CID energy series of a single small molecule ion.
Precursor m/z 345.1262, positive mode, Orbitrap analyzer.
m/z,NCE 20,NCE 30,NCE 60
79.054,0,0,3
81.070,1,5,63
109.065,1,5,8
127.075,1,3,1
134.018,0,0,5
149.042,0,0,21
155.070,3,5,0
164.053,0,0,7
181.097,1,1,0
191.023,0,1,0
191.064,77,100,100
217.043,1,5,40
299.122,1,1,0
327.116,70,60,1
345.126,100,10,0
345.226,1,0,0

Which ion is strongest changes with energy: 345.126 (C18H21N2O3S+) at the low end, 191.064 (C10H11N2S+) at the high end.
ADDUCT	[M+H]+
FRAGMENTS	327.116 C18H19N2O2S+, 217.043 C11H9N2OS+, 191.064 C10H11N2S+, 81.070 C6H9+
FORMULA	C18H20N2O3S
SMILES	Cc1ccc(-c2csc(NC(=O)C3CCCCC3C(=O)O)n2)cc1
